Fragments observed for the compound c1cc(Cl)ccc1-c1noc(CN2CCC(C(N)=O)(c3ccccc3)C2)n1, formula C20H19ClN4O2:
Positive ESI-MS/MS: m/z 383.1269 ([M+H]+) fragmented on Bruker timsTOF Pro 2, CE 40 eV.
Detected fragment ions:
91.054 2 C7H7+
129.070 3 C10H9+
146.097 100 C10H12N+
158.097 19 C11H12N+
174.092 10 C11H12NO+
186.092 4 C12H12NO+
203.119 91 C12H15N2O+
Collision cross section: 195.9
